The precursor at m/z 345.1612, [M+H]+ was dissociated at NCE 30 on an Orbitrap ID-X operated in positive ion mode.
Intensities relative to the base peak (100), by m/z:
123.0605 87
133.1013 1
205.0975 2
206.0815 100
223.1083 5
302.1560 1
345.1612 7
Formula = C19H21FN2O3
Smiles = Cc1ccc(CNC(=O)c2coc3c2C(=O)NCC(C)(C)C3)cc1F
